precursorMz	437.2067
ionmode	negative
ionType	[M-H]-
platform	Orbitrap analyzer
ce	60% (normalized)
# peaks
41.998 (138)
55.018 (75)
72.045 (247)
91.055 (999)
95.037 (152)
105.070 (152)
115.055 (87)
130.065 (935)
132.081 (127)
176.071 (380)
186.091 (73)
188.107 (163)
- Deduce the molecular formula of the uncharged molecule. C25H30N2O5
- Compound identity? quinapril
- Structure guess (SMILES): CCOC(=O)C(CCc1ccccc1)NC(C)C(=O)N1Cc2ccccc2CC1C(=O)O
